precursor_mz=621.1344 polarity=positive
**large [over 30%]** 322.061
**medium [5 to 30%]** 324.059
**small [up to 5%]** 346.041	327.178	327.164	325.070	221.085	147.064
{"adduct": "[2M+Na]+", "formula": "C14H15ClFNO3", "instrument": "Bruker timsTOF Pro 2", "collision_energy": "40 eV", "ccs": "234.9"}
